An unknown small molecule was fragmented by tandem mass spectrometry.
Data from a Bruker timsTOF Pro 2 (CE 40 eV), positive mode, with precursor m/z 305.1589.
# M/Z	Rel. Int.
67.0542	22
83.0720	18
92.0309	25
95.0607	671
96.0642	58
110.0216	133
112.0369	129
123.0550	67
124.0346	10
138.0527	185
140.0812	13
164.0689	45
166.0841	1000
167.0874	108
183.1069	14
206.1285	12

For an [M+H]+ ion, the uncharged species has mass 305.1589 - 1.0073 = 304.1516 Da.
Of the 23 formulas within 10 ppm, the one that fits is C13H19F3N4O (+1.7 ppm, RDBE 5).
Product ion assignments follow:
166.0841 C7H11F3N+, loss of C6H9N3O
164.0689 C7H9F3N+, loss of C6H11N3O
138.0527 C5H7F3N+, loss of C8H13N3O
123.0550 C6H7N2O+, loss of C7H13F3N2
112.0369 C3H5F3N+, loss of C10H15N3O
110.0216 C3H3F3N+, loss of C10H17N3O
95.0607 C5H7N2+, loss of C8H13F3N2O
Matched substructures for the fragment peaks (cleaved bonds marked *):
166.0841 *C1CCN(CC(F)(F)F)CC1
164.0689 *C1CCN(CC(F)(F)F)CC1
123.0550 *C(=O)Cc1cnn(C)c1
95.0607 *Cc1cnn(C)c1
These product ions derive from Cn1cc(CC(=O)NC2CCN(CC(F)(F)F)CC2)cn1, molecular formula C13H19F3N4O.
